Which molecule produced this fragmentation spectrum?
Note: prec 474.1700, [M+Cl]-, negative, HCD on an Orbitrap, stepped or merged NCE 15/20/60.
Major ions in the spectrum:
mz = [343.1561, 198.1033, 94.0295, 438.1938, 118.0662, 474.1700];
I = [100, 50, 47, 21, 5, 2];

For [M+Cl]- the neutral molecule weighs 474.1700 - 34.9694 = 439.2006.
Neutral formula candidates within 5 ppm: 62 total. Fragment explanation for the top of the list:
C26H25N5O2 -0.5 ppm, 100%
C17H27FN9O2P -0.8 ppm, 100%
C18H29N7O4S +1.0 ppm, 100%
C18H27ClFN9O -1.2 ppm, 100%
C21H26ClN9 +1.4 ppm, 79%
Candidate C26H25N5O2 preferred (-0.5 ppm, RDBE 17); candidates such as C18H29N7O4S achieve the same coverage only with more heteroatom kinds.
Interpreting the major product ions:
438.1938 C26H24N5O2-, loss of hydrogen chloride (ClH)
343.1561 C21H19N4O-, loss of C5H6ClNO
198.1033 C12H12N3-, loss of C14H13ClN2O2
118.0662 C8H8N-, loss of C18H17ClN4O2
94.0295 C5H4NO-, loss of C21H21ClN4O
Conclusion: 3-(3-cyclopropyl-1-phenyl-1H-pyrazol-5-yl)-1-[2-(2-oxo-1,2-dihydropyridin-1-yl)-1-phenylethyl]urea, C26H25N5O2, O=C(Nc1cc(C2CC2)nn1-c1ccccc1)NC(Cn1ccccc1=O)c1ccccc1.
